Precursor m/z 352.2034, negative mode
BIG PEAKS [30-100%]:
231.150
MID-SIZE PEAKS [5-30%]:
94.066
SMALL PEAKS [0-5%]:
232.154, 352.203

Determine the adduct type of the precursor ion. [M-H]-
Deduce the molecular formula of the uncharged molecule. C21H27N3O2
Which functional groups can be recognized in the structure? amide, benzene ring, piperidine
Give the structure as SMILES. Cc1cc(C)c(C(=O)Nc2ccc(C(=O)N3CCCC(C)C3)cc2C)[nH]1
Instrument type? Bruker timsTOF Pro 2
Energy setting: 40 eV
Collision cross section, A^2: 201.1
